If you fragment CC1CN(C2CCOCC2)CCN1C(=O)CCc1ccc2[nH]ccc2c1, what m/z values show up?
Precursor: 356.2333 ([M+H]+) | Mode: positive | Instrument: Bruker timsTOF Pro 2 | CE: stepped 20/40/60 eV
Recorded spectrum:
98.084=5 "C5H10N2+"; 101.108=11 "C5H13N2+"; 103.054=3; 113.108=11 "C6H13N2+"; 130.066=100 "C9H8N+"; 144.081=4 "C10H10N+"; 172.076=5 "C11H10NO+"; 185.165=72 "C10H21N2O+"; 356.234=99 "C21H30N3O2+"
CCS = 180.4
